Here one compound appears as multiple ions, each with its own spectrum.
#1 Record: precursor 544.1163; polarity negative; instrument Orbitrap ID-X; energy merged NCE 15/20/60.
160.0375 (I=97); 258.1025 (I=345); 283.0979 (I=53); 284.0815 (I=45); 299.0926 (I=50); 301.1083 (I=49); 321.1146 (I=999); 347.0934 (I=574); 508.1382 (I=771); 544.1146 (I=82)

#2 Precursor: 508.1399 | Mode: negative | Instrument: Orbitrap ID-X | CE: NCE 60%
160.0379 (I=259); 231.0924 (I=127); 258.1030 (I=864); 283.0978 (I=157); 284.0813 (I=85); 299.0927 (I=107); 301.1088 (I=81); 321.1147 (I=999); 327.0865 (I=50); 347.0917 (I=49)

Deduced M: 509.1469 from 544.1163 as [M+Cl]-, 509.1472 from 508.1399 as [M-H]-.
Q: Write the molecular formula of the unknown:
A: C26H19F4N5O2
Q: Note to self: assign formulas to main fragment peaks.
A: from the [M-H]- precursor, 283.0978 C18H11N4-, 258.1030 C17H12N3-, 231.0924 C16H11N2-, 160.0379 C7H5F3N-
Q: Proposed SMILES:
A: c12c(-c3ncc(C)[nH]3)ccc(-c3ccc(NC(=O)Nc4cccc(C(F)(F)F)c4)cc3F)c1CNC2=O
